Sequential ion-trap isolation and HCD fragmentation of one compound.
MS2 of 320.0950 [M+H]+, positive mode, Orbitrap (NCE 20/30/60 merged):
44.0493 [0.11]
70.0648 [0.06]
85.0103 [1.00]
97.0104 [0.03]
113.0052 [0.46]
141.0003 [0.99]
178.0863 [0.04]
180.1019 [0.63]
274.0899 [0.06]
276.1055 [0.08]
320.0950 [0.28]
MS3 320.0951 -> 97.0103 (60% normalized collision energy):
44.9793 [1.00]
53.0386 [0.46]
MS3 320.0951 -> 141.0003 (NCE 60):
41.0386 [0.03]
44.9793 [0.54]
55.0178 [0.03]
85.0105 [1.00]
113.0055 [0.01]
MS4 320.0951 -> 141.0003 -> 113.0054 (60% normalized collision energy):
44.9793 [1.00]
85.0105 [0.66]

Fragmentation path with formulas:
C16H18NO4S+ -(C11H13NO4)-> C5H5S+
C16H18NO4S+ -(C10H13NO2)-> C6H5O2S+ -(CO)-> C5H5OS+
{"formula": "C16H17NO4S", "smiles": "CN(CC1COc2ccccc2O1)C(C(=O)O)c1ccsc1"}
